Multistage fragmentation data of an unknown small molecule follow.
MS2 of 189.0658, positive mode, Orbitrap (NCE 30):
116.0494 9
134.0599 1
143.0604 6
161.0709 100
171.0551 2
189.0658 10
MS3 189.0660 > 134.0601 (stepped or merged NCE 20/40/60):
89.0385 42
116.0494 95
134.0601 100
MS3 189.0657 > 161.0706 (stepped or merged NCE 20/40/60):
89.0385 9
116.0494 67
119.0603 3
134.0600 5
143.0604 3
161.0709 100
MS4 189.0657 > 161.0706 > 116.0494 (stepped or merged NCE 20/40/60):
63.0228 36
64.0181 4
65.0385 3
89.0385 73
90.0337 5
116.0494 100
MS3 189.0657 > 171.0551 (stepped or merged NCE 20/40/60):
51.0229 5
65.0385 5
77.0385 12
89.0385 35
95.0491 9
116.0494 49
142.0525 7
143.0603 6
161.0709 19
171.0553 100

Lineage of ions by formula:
C10H9N2O2+ -(C2HNO)-> C8H8NO+
C10H9N2O2+ -(CO)-> C9H9N2O+ -(CH3NO)-> C8H6N+
C10H9N2O2+ -(H2O)-> C10H7N2O+
Precursor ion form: [M+H]+. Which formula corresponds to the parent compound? C10H8N2O2. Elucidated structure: Nc1cc(C(=O)O)nc2ccccc12. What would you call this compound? 4-Aminoquinoline-2-carboxylic acid.
